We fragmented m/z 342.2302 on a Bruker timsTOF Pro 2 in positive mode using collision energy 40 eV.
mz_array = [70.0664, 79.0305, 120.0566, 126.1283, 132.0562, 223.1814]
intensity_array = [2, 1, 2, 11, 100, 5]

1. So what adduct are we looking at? [M+H]+
2. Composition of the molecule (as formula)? C19H27N5O
3. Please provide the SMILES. O=C(NCC1CCCCC1)C1CCCN1Cc1cnc2cnccn12
